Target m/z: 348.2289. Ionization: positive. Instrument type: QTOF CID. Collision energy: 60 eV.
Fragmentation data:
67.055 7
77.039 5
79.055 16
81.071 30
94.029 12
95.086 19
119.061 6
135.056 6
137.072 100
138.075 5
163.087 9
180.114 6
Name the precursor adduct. [M+H]+
What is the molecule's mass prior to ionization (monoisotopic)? 347.2209
Anyone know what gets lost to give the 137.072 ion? C12H21NO2
So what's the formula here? C19H29N3O3
Which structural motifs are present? amide, aniline nitrogen, pyridine, piperazine
Inferred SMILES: CCOc1cccc(N2CCN(C(=O)CCC3CCC(C)O3)CC2)n1
Compound: 1-[4-(6-ethoxypyridin-2-yl)piperazin-1-yl]-3-(5-methyloxolan-2-yl)propan-1-one
